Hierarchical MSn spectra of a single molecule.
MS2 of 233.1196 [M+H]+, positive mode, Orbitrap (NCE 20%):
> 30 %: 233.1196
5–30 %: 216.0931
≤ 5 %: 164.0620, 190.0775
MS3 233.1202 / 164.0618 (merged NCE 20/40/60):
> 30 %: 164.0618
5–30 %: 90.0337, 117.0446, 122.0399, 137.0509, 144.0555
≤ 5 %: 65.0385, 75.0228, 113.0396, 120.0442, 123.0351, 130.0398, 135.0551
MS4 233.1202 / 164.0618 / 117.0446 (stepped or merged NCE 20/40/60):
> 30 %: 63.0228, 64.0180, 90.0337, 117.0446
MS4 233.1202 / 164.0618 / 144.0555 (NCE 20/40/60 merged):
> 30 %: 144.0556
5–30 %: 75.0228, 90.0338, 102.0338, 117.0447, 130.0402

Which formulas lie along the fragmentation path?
C12H14FN4+, minus C4H7N gives C8H7FN3+, minus CH2FN gives C7H5N2+
C12H14FN4+, minus C4H7N gives C8H7FN3+, minus FH gives C8H6N3+
Based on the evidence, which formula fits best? C12H13FN4. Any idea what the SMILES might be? NC1CCc2nnc(-c3ccccc3F)n2C1.
